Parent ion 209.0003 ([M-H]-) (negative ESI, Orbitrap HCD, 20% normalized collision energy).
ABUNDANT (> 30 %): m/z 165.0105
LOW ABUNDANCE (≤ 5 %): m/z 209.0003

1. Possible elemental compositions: C5H8Cl2N4O (+0.3 ppm), C6H5F3N2OS (+0.5 ppm), C8H9ClF2S (-2.8 ppm), C10H7ClO3 (-3.8 ppm); 6 CHNOPSFCl formulas within 5 ppm
2. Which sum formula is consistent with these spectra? C10H7ClO3
3. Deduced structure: O=C(O)C1=Cc2cc(Cl)ccc2OC1
